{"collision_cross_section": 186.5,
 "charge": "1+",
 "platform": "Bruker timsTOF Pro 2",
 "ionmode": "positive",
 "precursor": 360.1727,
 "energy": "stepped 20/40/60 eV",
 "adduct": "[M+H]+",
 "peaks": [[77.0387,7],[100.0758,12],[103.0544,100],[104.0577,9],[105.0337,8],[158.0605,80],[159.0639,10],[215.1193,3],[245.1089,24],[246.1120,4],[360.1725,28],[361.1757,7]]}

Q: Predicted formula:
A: C19H22FN3O3
Q: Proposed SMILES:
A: O=C(C1CC(F)CN1Cc1ncc(-c2ccccc2)o1)N1CCOCC1
